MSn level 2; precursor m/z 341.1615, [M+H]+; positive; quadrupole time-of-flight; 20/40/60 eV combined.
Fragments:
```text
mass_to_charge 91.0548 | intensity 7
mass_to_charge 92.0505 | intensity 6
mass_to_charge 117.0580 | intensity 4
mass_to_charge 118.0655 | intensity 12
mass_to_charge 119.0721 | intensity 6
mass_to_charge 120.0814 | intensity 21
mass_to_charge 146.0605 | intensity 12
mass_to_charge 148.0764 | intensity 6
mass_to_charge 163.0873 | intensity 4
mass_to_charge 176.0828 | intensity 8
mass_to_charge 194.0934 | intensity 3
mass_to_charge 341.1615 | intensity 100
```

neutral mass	340.1535
precursor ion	C18H21N4O3+
fragments	176.0828 C9H10N3O+; 163.0873 C9H11N2O+; 148.0764 C9H10NO+; 146.0605 C9H8NO+; 120.0814 C8H10N+; 118.0655 C8H8N+; 117.0580 C8H7N+; 92.0505 C6H6N+
formula	C18H20N4O3
rdbe	11
groups	carboxylic acid, amide, pyridine, piperidine, pyrazole
smiles	c1cc(C(=O)N2CCCCC2c2[nH]ncc2C(=O)O)cc(C2CC2)n1
name	5-[1-(2-cyclopropylpyridine-4-carbonyl)piperidin-2-yl]-1H-pyrazole-4-carboxylic acid
